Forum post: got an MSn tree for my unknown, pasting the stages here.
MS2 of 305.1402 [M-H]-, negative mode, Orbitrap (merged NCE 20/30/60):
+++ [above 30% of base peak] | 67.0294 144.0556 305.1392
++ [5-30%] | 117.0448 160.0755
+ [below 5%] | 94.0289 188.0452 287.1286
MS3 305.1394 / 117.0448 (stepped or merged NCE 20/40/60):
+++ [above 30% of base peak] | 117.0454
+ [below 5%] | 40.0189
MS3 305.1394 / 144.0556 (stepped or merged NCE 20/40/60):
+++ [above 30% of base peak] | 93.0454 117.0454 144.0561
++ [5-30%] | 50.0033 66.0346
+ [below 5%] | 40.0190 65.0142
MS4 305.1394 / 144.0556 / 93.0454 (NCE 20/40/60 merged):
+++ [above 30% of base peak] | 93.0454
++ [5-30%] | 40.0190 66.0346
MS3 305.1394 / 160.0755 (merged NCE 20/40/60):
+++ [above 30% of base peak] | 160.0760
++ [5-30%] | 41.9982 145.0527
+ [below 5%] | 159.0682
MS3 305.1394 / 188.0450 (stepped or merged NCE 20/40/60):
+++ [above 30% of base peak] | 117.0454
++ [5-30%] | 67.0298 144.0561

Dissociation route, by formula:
C18H17N4O-, minus C10H9O gives C8H8N4-
Identify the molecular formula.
C18H18N4O
Compound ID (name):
N-mesityl-6-(1H-pyrazol-1-yl)nicotinamide
Any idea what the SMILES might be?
N(C(=O)c1ccc(-n2cccn2)nc1)c1c(C)cc(C)cc1C
